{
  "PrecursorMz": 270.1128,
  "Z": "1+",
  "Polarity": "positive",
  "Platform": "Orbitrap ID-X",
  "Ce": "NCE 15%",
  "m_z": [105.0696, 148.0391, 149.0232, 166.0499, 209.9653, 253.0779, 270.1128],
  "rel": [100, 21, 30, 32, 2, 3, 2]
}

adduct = [M+H]+
formula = C16H15NO3
smiles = CC(NC(=O)c1ccccc1C(=O)O)c1ccccc1
